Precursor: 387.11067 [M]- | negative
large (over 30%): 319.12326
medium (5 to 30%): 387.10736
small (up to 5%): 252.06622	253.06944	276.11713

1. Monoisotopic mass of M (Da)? 387.1107
2. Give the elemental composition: C23H17NO5
3. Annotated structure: Cc1ccc(Oc2ccc3c(c2)C(=O)N(c2cc(C(=O)O)ccc2C)C3=O)cc1
4. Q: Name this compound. 4-methyl-3-[5-(4-methylphenoxy)-1,3-dioxo-1,3-dihydro-2H-isoindol-2-yl]benzoic acid
5. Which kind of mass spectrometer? Orbitrap ID-X
6. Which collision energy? NCE 20%
